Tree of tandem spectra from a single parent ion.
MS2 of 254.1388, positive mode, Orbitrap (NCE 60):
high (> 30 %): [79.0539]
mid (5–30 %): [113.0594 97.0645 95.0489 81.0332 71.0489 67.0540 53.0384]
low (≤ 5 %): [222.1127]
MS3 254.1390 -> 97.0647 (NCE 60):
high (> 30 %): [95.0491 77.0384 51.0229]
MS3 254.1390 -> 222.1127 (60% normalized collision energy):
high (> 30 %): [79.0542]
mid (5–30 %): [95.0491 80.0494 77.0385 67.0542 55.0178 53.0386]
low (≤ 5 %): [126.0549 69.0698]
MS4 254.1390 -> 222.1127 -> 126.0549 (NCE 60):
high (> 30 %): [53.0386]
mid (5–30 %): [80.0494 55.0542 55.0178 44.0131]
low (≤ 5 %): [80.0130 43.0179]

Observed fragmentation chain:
C13H20NO4+ -(C7H11NO3)-> C6H9O+
C13H20NO4+ -(CH4O)-> C12H16NO3+ -(C6H8O)-> C6H8NO2+
Note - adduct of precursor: [M+H]+. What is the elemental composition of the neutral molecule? C13H19NO4. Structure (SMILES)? COC(=O)C1CCC1C(=O)NC1CC2CCC1O2. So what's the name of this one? methyl 2-({7-oxabicyclo[2.2.1]heptan-2-yl}carbamoyl)cyclobutane-1-carboxylate.
